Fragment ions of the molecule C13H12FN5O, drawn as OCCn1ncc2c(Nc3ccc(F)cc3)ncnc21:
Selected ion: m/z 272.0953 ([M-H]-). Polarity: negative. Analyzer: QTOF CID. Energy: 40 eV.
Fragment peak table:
159.0364,1000 226.0536,656(C11H5FN5-) 254.0852,480(C13H9FN5-)
135.0367,401 228.0690,333(C11H7FN5-) 240.0691,286(C12H7FN5-)
242.0855,239(C12H9FN5-) 227.0738,173(C12H8FN4-)
Ion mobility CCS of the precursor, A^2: 161.2
